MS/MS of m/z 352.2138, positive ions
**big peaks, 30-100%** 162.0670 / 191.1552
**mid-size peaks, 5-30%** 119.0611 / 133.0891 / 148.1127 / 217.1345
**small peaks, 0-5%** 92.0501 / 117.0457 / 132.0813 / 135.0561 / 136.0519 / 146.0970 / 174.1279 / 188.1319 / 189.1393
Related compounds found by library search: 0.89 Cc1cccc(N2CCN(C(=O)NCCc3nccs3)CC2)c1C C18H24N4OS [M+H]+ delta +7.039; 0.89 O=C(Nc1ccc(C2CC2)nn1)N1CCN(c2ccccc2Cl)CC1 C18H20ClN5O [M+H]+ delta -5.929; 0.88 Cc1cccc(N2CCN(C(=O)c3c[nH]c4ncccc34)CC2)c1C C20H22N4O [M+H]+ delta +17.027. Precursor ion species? [M+H]+. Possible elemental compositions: C20H25N5O (+1.7 ppm), C19H30ClN3O (-3.5 ppm), C14H27F2N5O3 (-4.8 ppm), C17H29N5OS (-7.9 ppm), C13H30N5O4P (+8.5 ppm); 24 CHNOPSFCl formulas within 10 ppm. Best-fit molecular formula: C20H25N5O. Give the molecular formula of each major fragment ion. 217.1345 C13H17N2O+; 191.1552 C12H19N2+; 162.0670 C8H8N3O+; 148.1127 C10H14N+; 146.0970 C10H12N+; 133.0891 C9H11N+; 119.0611 C7H7N2+. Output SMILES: Cc1cccc(N2CCN(C(=O)Nc3ccc(C4CC4)nn3)CC2)c1C. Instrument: Bruker timsTOF Pro 2. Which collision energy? 40 eV. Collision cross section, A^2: 197.9.
